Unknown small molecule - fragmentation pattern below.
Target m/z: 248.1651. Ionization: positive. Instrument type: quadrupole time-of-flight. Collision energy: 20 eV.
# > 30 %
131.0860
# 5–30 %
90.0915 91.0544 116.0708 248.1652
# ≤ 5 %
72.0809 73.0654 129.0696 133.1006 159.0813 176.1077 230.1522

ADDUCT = [M+H]+
NEUTRAL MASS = 247.1572
PRECURSOR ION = C15H22NO2+
FRAGMENTS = 131.0860 C10H11+, 116.0708 C5H10NO2+, 91.0544 C7H7+, 90.0915 C4H12NO+, 72.0809 C4H10N+
DIAGNOSTIC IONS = 91.0544 = benzyl/tropylium
FORMULA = C15H21NO2
RDBE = 6
GROUPS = amide, alcohol, benzene ring
SMILES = CCC(CO)NC(=O)C(c1ccccc1)C1CC1
